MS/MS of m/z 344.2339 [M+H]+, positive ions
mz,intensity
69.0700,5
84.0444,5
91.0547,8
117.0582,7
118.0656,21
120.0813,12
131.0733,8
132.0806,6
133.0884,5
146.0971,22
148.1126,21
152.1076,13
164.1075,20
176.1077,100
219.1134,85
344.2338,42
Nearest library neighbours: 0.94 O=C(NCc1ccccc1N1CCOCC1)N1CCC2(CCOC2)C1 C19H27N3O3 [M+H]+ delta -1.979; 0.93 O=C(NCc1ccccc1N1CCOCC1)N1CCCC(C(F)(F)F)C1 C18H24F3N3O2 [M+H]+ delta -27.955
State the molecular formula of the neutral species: C20H29N3O2
The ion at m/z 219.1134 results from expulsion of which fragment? C8H15N
What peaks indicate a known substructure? 91.0547 = benzyl/tropylium
Give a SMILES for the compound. O=C(NCc1ccccc1N1CCOCC1)N(C1CCCC1)C1CC1
MS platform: Bruker timsTOF Pro 2
CE: stepped 20/40/60 eV
CCS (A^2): 182.7
